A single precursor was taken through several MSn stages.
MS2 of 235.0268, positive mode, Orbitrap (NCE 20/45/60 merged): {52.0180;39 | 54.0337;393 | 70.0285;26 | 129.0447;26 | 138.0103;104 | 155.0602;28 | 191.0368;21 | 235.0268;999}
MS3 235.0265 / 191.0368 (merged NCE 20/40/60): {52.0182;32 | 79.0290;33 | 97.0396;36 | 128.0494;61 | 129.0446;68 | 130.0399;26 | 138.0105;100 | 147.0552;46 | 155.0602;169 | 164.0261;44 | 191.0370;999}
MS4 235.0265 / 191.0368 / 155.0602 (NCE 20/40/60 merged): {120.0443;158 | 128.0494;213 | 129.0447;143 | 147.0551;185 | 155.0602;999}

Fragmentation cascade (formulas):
C11H8ClN2O2+, minus CO2 gives C10H8ClN2+, minus ClH gives C10H7N2+
Q: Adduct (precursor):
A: [M+H]+
Q: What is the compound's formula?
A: C11H7ClN2O2
Q: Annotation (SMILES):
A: O=C(O)c1cnc(-c2ccccc2Cl)nc1
Q: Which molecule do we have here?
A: 2-(2-CHLOROPHENYL)PYRIMIDINE-5-CARBOXYLIC ACID
